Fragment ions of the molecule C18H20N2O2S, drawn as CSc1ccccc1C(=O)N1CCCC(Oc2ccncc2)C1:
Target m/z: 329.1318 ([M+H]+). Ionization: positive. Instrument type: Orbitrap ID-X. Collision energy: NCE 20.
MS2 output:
ProductMz, Int.
96.044, 0.021
151.021, 0.730
165.037, 0.152
220.079, 0.041
234.095, 1.000
274.090, 0.022
329.132, 0.072
